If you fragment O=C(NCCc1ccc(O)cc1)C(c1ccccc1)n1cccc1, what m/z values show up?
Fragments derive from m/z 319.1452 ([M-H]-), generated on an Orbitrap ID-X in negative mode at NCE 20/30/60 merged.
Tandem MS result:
large (30-100%): 41.9980 [CNO-]; 156.0810 [C11H10N-]; 319.1441 [C20H19N2O2-] | medium (5-30%): 136.0760 [C8H10NO-]; 162.0551 [C9H8NO2-]
